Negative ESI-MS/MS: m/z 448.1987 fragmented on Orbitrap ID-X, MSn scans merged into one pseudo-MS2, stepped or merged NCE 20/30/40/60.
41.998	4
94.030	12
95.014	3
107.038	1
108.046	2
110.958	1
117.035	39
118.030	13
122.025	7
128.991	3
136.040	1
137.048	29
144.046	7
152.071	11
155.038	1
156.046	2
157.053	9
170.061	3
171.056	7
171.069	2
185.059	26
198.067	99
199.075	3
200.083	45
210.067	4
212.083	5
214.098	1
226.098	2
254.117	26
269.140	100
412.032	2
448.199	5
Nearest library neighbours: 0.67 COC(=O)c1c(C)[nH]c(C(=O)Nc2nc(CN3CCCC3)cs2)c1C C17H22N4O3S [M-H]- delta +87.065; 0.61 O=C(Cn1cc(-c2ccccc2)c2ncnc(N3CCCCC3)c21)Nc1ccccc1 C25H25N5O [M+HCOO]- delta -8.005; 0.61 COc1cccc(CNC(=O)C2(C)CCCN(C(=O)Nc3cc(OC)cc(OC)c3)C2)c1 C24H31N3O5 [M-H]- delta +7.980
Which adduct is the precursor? [M-H]-
Anyone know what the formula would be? C24H27N5O4
Give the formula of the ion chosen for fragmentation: C24H26N5O4-
Fragmentation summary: 269.140 C15H17N4O-; 200.083 C11H10N3O-; 198.067 C11H8N3O-; 185.059 C10H7N3O-; 137.048 C7H7NO2-; 118.030 C7H4NO-; 117.035 C8H5O-; 94.030 C5H4NO-
Structure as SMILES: COc1cc(NC(=O)N2CCN(c3ccc(-c4ccc(OC)cc4)nn3)CC2)cc(OC)c1
